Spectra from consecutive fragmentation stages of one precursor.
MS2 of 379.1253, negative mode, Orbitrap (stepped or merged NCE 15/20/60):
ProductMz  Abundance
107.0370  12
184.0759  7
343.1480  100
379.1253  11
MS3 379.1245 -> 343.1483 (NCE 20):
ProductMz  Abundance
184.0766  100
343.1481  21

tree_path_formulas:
C19H24ClN2O2S- -(ClH)-> C19H23N2O2S-
Give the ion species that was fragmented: [M+Cl]-. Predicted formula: C19H24N2O2S. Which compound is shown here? 1-(4-phenoxyphenyl)-3-[3-(propan-2-yloxy)propyl]thiourea. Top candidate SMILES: CC(C)OCCCNC(=S)Nc1ccc(Oc2ccccc2)cc1.
